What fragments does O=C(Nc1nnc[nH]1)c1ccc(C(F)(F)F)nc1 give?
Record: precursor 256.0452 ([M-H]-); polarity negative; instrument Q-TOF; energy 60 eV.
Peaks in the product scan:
Mz = { 68.996, 109.016, 146.023 };
height = { 0.12, 1.00, 0.14 };
